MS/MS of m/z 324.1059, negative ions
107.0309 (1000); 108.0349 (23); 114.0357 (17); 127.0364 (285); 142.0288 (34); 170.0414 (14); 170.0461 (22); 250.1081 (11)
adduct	[M-H]-
formula	C16H17F2NO4
fragments	142.0288 C9H4NO-; 127.0364 C7H5F2-
groups	carboxylic acid; amide; benzene ring; pyrrolidine
smiles	O=C(c1ccc(C(F)F)cc1)N1CC2COCCC2(C(=O)O)C1
instrument	Bruker timsTOF Pro 2
collision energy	60 eV
ccs	178.8
